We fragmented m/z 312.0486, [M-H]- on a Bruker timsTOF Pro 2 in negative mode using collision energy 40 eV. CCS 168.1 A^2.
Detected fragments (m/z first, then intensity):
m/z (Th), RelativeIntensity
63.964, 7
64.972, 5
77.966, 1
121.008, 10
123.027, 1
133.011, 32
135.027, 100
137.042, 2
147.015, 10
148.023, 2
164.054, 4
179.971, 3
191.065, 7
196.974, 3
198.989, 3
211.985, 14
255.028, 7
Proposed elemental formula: C12H15N3O3S2
Resolved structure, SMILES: C(=O)(NC)NCCNS(=O)(=O)c1csc2ccccc12
